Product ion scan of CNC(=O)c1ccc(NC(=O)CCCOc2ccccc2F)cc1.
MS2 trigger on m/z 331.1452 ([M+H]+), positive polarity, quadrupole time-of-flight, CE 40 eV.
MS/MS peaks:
s [above 30% of base peak]: 120.0449 [C7H6NO+], 121.0764 [C7H9N2+], 177.0665. m [5-30%]: 92.0500 [C6H6N+], 94.0654 [C6H8N+], 134.0608, 149.0720, 151.0862 [C8H11N2O+], 160.0392 [C9H6NO2+], 162.0922, 191.0822, 219.1134.
CCS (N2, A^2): 183.8
